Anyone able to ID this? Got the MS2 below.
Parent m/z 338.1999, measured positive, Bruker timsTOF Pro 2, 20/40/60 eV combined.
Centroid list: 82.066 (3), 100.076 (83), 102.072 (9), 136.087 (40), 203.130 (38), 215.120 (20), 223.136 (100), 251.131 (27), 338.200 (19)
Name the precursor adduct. [M+H]+. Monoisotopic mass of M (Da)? 337.1914. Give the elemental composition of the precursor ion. C16H25FN5O2+. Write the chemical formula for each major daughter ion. 251.131 C12H16FN4O+; 223.136 C11H16FN4+; 203.130 C11H15N4+; 136.087 C7H10N3+; 100.076 C5H10NO+. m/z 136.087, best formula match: C7H10N3+. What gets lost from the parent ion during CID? C4H9NO (morpholine) to 251.131. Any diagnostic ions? 100.076 = methylene-morpholinium. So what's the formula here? C16H24FN5O2. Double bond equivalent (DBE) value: 7. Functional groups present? amide, tertiary amine, morpholine, pyrrolidine. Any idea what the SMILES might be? Cc1nnc(CN2CC(F)CC2C(=O)N2CCOCC2)n1C1CC1.
